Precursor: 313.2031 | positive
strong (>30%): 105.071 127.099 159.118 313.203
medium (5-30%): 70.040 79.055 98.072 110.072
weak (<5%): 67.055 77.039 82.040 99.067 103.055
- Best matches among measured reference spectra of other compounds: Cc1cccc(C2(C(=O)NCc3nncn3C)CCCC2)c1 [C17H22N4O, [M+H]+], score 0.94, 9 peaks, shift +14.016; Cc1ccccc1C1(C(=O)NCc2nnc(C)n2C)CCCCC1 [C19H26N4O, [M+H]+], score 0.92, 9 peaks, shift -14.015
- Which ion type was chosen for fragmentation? [M+H]+
- Deduce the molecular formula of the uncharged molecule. C18H24N4O
- Product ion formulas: 159.118 C12H15+; 127.099 C5H11N4+; 110.072 C5H8N3+; 105.071 C8H9+; 98.072 C4H8N3+
- Compound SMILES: CCn1cnnc1CNC(=O)C1(c2cccc(C)c2)CCCC1
- Instrument: Bruker timsTOF Pro 2
- Which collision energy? 20/40/60 eV combined
- CCS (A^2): 177.9
